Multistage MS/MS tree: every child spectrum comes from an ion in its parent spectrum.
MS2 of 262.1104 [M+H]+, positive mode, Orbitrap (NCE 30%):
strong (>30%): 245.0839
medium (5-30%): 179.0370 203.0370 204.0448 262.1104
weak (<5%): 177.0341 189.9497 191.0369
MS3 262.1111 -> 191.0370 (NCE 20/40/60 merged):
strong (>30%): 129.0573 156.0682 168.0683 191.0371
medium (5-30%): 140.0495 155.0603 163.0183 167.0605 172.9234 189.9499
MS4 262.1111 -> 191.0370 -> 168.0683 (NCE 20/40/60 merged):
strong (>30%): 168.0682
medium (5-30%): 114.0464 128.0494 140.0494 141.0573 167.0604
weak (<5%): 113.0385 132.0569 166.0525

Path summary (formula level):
C14H17ClN3+ -(C4H9N)-> C10H8ClN2+
Formula: C14H16ClN3
Smiles: NC(CNc1ccnc2cc(Cl)ccc12)C1CC1
